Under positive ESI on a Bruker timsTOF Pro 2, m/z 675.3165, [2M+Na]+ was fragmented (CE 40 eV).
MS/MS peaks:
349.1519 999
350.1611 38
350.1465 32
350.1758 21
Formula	C19H22N2O3
